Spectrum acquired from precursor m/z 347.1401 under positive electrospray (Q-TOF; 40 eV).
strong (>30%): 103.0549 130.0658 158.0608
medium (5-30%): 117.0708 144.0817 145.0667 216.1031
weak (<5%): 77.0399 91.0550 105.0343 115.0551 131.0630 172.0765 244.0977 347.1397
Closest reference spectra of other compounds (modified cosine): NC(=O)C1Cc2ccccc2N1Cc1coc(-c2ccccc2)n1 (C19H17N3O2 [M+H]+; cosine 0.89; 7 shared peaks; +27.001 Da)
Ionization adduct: [M+H]+
Calc. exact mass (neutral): 346.1317
Which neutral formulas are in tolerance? C12H27ClN2O5S (-0.3 ppm), C21H18N2O3 (+3.1 ppm), C21H18F4 (-4.7 ppm), C12H26O9S (+8.9 ppm); 81 CHNOPSFCl formulas within 10 ppm
Write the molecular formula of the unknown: C21H18N2O3
In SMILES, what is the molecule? CC1(c2ccccc2)CC(=O)N(Cc2coc(-c3ccccc3)n2)C1=O
Any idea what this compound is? 3-methyl-3-phenyl-1-[(2-phenyl-1,3-oxazol-4-yl)methyl]pyrrolidine-2,5-dione
